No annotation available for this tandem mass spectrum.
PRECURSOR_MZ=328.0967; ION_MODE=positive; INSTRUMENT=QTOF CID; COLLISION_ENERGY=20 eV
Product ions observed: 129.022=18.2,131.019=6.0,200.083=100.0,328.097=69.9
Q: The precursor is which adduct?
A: [M+H]+
Q: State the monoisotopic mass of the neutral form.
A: 327.0887
Q: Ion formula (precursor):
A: C16H15ClN5O+
Q: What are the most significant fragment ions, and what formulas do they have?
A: 200.083 C11H10N3O+, 129.022 C5H6ClN2+
Q: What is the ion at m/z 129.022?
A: C5H6ClN2+
Q: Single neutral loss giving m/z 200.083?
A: C5H5ClN2
Q: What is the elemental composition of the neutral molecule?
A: C16H14ClN5O
Q: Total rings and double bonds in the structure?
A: 12
Q: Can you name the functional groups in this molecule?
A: amide, benzene ring, pyrazole, pyrimidine, aryl chloride
Q: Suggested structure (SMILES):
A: Cc1cc(NC(=O)c2nc(C)ncc2Cl)n(-c2ccccc2)n1
Q: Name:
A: 5-chloro-2-methyl-N-(3-methyl-1-phenyl-1H-pyrazol-5-yl)pyrimidine-4-carboxamide
